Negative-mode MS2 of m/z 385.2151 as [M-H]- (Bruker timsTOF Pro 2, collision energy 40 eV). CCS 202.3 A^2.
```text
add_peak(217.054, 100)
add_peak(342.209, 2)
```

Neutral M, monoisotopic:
386.2230
Possible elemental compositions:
C19H37ClF2OS (+0.5 ppm), C20H27FN6O (-1.7 ppm), C14H35ClN6O2S (-1.8 ppm), C17H36FO6P (-2.5 ppm); 59 CHNOPSFCl formulas within 10 ppm
State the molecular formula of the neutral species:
C20H27FN6O
Single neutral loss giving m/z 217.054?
C10H20N2
Structure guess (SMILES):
c1cc(F)ccc1-c1n[nH]c(CNC(=O)N2CCC(C3CCN(C)CC3)C2)n1
